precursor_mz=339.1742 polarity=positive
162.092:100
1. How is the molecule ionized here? [M+H]+
2. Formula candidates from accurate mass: C17H26N2O3S (+1.5 ppm), C15H28FO5P (+3.2 ppm), C16H31ClO3S (-3.9 ppm), C18H27O4P (+6.6 ppm), C15H25F3N2OS (+8.7 ppm); 43 CHNOPSFCl formulas within 10 ppm
3. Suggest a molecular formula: C17H26N2O3S
4. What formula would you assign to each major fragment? 162.092 C10H12NO+
5. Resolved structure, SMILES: Cc1cc(C(=O)NC2CCCCC2S(C)(=O)=O)c(C)n1C1CC1
6. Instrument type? Bruker timsTOF Pro 2
7. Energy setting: 20 eV
8. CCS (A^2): 180.8
